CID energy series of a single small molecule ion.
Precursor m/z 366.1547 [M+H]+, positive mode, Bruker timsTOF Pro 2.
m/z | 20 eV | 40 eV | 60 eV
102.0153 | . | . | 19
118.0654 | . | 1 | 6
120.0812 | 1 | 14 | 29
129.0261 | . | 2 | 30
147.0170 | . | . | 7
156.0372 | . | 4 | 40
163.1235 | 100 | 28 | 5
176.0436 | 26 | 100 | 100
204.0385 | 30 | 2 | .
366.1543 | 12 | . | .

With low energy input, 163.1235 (C10H15N2+) is the prominent product ion; with high energy input, 176.0436 (C6H5F3N3+) is.
Question: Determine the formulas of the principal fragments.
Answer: 204.0385 C7H5F3N3O+; 176.0436 C6H5F3N3+; 163.1235 C10H15N2+; 156.0372 C6H4F2N3+; 129.0261 C5H3F2N2+; 120.0812 C8H10N+
Question: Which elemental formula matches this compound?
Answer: C17H18F3N5O
Question: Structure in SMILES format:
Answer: O=C(CNc1nccc(C(F)(F)F)n1)N1CCN(c2ccccc2)CC1
